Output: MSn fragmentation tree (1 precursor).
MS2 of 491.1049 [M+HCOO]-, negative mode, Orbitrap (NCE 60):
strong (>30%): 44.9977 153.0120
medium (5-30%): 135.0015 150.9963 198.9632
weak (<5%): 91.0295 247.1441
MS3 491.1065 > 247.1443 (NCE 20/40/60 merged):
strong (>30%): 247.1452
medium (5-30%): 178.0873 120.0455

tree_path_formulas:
C21H23N4O6S2- -(C7H4N2O4S2)-> C14H19N2O2-
1. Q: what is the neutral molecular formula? C20H22N4O4S2
2. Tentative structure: COc1cccc(CNC(=O)C2CCCN(S(=O)(=O)c3cccc4nsnc34)C2)c1
